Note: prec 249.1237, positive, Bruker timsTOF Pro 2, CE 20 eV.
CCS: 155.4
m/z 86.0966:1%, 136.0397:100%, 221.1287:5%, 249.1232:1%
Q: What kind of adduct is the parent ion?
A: [M+H-NH3]+
Q: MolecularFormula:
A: C13H19N3O3
Q: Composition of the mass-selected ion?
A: C13H17N2O3+
Q: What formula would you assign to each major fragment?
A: 221.1287 C12H17N2O2+; 136.0397 C7H6NO2+
Q: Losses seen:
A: CO (carbon monoxide) to 221.1287
Q: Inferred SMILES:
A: CCCCN(CC(N)=O)C(=O)c1ccc(C)[nH]c1=O
